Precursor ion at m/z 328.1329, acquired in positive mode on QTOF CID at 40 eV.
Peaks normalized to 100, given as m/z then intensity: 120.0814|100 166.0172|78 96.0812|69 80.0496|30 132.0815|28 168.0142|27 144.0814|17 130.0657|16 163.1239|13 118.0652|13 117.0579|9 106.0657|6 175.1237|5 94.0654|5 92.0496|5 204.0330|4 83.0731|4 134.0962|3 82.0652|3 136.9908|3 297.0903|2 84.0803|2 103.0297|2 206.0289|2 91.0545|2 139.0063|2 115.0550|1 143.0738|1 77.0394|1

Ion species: [M+H]+. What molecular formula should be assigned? C17H18ClN5. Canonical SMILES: CN1CCC(CNc2ncc(C#N)cc2Cl)C1c1cccnc1.
